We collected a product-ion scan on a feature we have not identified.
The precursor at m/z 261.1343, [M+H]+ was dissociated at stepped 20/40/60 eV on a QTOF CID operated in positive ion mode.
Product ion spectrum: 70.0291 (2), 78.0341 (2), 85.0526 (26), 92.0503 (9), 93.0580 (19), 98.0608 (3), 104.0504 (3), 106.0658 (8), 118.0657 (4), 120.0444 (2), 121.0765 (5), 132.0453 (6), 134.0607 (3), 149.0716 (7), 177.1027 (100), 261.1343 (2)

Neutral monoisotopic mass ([M+H]+): 261.1343 - 1.0073 = 260.1270 Da
Within 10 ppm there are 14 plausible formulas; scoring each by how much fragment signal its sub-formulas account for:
C13H16N4O2 -1.2 ppm, 100%
C8H17ClN8 +2.1 ppm, 80%
C9H12N10 +9.2 ppm, 80%
Since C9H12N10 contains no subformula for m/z 132.0453, and C13H16N4O2 yields C8H6NO+, the latter is preferred.
Final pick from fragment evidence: C13H16N4O2, at -1.2 ppm, RDBE 8.
Fragment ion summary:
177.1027 C10H13N2O+, loss of C3H4N2O
149.0716 C8H9N2O+, loss of C5H8N2O
132.0453 C8H6NO+, loss of C5H11N3O
121.0765 C7H9N2+, loss of C6H8N2O2
118.0657 C8H8N+, loss of C5H9N3O2
106.0658 C7H8N+, loss of C6H9N3O2
104.0504 C7H6N+, loss of C6H11N3O2
93.0580 C6H7N+, loss of C7H10N3O2
92.0503 C6H6N+, loss of C7H11N3O2
Structure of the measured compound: 3-(3-methyl-1,2,4-oxadiazol-5-yl)-4-[(pyridin-2-yl)methyl]morpholine, C13H16N4O2, Cc1noc(C2COCCN2Cc2ccccn2)n1.
